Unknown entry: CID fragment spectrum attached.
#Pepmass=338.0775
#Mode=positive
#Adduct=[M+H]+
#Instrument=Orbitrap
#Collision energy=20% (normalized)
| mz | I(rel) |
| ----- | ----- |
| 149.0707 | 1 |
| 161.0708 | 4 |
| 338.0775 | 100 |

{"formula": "C12H14F3N3O3S", "smiles": "c1cc(CNS(=O)(=O)CCC(F)(F)F)oc1-c1ccnn1C"}
